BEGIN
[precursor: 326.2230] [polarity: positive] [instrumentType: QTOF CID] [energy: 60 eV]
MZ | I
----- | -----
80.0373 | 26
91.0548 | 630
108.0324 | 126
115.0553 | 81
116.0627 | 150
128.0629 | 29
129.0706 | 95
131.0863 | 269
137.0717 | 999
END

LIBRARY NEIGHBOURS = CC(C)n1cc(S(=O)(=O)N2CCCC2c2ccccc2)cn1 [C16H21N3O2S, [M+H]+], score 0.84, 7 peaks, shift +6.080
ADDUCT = [M+H]+
NEUTRAL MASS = 325.2154
FORMULA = C20H27N3O
FRAGMENTS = 137.0717 C7H9N2O+; 131.0863 C10H11+; 116.0627 C9H8+; 108.0324 C5H4N2O+; 91.0548 C7H7+
RDBE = 9
SMILES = CCCc1cc(C(=O)N(CCC)C2CCc3ccccc3C2)[nH]n1
